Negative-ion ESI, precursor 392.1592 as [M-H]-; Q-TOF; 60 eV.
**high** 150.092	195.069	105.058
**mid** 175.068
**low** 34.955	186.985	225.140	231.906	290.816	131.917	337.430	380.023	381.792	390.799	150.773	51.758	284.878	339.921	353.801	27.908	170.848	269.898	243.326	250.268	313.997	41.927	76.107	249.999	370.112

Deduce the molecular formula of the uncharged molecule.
C20H22F3N3O2
Assign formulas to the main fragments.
175.068 C10H8FN2-; 150.092 C9H12NO-; 105.058 C7H7N-
Seeing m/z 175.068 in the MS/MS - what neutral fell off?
C10H13F2NO2
Give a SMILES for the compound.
O(CC)Cc1cccc(NC(=O)C2CCc3nc(C)nc(C(F)(F)F)c3C2)c1
